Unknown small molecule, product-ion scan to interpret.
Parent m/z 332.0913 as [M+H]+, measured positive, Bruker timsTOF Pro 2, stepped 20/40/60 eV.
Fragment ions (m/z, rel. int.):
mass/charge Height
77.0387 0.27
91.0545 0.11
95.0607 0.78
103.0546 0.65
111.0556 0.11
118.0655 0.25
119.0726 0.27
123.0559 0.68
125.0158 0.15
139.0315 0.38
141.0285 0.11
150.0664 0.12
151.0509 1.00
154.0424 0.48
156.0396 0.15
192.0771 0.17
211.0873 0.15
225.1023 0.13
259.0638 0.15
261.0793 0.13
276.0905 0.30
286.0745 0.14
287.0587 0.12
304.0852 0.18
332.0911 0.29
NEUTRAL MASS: 331.0836
PRECURSOR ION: C15H15ClN5O2+
FRAGMENTS: 154.0424 C8H9ClN+, 139.0315 C8H8Cl+, 103.0546 C8H7+
DIAGNOSTIC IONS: 125.0158 = chlorobenzyl, 91.0545 = benzyl/tropylium, 77.0387 = phenyl
FORMULA: C15H14ClN5O2
RDBE: 11
GROUPS: amide, benzene ring, aryl chloride
SMILES: Cc1cn2nnc(C(=O)NCCc3ccccc3Cl)c2c(=O)[nH]1
